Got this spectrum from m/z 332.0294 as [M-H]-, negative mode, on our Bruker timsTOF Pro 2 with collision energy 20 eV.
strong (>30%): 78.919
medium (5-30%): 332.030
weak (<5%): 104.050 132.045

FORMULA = C16H16BrNO2
FRAGMENTS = 78.919 Br-
NAME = 2-bromo-N-(2-hydroxy-1-phenylethyl)-3-methylbenzamide
SMILES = Cc1cccc(C(=O)NC(CO)c2ccccc2)c1Br
